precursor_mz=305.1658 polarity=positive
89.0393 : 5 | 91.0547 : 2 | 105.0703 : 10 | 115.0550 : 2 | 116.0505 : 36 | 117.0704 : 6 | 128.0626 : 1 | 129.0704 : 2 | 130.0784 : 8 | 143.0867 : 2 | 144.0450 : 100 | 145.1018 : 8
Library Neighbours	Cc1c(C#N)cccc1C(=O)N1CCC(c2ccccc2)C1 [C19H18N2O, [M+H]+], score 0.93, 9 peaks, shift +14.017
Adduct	[M+H]+
Neutral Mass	304.1576
Formula	C20H20N2O
Fragments	145.1018 C11H13+; 144.0450 C9H6NO+; 130.0784 C10H10+; 116.0505 C8H6N+; 105.0703 C8H9+
Smiles	Cc1ccccc1C1CCN(C(=O)c2cccc(CC#N)c2)C1
Name	2-{3-[3-(2-methylphenyl)pyrrolidine-1-carbonyl]phenyl}acetonitrile
Instrument	Bruker timsTOF Pro 2
Collision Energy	40 eV
Ccs	178.1
